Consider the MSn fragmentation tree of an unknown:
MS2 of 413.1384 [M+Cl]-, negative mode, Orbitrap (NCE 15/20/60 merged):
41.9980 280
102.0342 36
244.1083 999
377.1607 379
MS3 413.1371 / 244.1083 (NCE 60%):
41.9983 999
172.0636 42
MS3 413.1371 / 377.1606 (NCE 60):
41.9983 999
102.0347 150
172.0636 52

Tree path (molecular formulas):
C21H22ClN4O3-, minus C8H8ClNO gives C13H14N3O2-
C21H22ClN4O3-, minus ClH gives C21H21N4O3-
- Provide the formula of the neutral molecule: C21H22N4O3
- Identify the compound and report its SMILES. CCOc1ncc(C)c2c1C(c1ccc(C#N)cc1OC)C(C(N)=O)=C(C)N2
- Compound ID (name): Finerenone
